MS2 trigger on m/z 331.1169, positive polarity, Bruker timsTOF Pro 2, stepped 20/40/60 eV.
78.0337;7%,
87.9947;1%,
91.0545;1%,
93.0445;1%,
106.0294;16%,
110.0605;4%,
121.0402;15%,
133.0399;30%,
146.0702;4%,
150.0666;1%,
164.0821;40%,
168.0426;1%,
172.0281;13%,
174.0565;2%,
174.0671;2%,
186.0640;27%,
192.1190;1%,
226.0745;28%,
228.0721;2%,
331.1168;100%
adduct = [M+Na]+
candidate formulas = C17H16N4O2 (+1.1 ppm), C9H20N6O4S (+3.3 ppm), C10H21N4O5P (+8.8 ppm), C17H21FO2S (+9.9 ppm); 37 CHNOPSFCl formulas within 10 ppm
formula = C17H16N4O2
precursor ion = C17H16N4NaO2+
smiles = CNC(=O)c1cccnc1NCc1cc(-c2ccccc2)on1
